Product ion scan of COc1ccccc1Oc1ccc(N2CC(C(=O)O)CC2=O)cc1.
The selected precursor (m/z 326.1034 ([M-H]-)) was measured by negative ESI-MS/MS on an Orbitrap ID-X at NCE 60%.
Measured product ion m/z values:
41.998 58 CNO-
55.018 286 C3H3O-
67.018 119 C4H3O-
78.034 51 C5H4N-
99.008 999 C4H3O3-
106.029 58 C6H4NO-
107.037 258 C6H5NO-
108.021 35 C6H4O2-
134.024 572 C7H4NO2-
161.047 104 C9H7NO2-
226.050 170 C13H8NO3-
268.097 32 C16H14NO3-
